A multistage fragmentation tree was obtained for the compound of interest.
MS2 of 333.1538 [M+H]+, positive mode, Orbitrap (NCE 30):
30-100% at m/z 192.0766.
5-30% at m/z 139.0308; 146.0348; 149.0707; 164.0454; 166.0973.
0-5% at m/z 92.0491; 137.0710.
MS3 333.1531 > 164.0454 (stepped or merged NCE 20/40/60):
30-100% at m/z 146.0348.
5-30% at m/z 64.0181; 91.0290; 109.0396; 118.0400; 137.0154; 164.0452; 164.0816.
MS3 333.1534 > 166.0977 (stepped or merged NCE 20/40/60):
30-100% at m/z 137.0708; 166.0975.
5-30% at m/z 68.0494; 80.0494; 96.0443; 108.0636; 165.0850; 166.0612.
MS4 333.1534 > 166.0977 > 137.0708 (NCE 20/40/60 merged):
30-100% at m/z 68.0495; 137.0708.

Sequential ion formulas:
C14H20F3N4O2+ -(C7H14F3N)-> C7H6N3O2+
C14H20F3N4O2+ -(C6H8F3NO)-> C8H12N3O+ -(CH3N)-> C7H9N2O+
Question: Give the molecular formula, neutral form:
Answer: C14H19F3N4O2
Question: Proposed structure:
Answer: CC(C)C(NC(=O)N1CCc2c(ncn(C)c2=O)C1)C(F)(F)F
